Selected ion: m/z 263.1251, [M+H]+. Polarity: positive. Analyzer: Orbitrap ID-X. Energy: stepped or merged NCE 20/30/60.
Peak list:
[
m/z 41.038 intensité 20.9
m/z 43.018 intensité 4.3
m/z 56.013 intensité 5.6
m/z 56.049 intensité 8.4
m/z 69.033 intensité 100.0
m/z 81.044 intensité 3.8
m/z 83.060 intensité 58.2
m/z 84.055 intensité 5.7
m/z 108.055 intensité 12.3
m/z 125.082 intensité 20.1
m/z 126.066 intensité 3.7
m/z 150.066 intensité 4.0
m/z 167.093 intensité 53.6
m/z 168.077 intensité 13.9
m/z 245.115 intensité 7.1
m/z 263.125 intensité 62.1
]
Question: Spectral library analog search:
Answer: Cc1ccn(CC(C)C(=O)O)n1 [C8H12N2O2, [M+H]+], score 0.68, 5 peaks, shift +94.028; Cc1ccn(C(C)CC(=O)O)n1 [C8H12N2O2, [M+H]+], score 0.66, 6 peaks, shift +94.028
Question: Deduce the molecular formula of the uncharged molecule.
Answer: C11H14N6O2
Question: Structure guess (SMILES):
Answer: Cc1nc(Cn2nnc(NC(=O)C3CC3)c2C)no1
